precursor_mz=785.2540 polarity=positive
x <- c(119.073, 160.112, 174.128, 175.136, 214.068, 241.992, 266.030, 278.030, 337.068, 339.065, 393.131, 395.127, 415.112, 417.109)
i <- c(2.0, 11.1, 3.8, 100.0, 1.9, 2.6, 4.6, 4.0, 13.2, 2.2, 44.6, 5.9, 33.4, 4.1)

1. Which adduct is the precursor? [2M+H]+
2. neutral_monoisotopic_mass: 392.1228
3. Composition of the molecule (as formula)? C19H24N2O3S2
4. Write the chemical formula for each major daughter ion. 337.068 C15H17N2O3S2+, 266.030 C12H12NO2S2+, 175.136 C12H17N+, 174.128 C12H16N+, 160.112 C11H14N+
5. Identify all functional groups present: amide, aniline nitrogen, sulfonamide, benzene ring, thiophene
6. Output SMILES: CC(=O)NCc1ccc(S(=O)(=O)N2CCc3cc(C(C)(C)C)ccc32)s1
7. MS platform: Bruker timsTOF Pro 2
8. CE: stepped 20/40/60 eV
9. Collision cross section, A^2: 275.0
